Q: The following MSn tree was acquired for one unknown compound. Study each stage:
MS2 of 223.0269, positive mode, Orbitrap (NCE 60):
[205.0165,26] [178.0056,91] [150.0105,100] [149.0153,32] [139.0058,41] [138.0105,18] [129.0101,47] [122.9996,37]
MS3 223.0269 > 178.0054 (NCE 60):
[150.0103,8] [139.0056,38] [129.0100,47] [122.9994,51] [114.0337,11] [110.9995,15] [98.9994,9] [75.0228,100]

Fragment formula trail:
C10H8ClN2O2+ -(CH3NO)-> C9H5ClNO+
- Adduct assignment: [M+H]+
- Chemical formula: C10H7ClN2O2
- Write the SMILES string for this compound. O=C(O)c1cn[nH]c1-c1cccc(Cl)c1
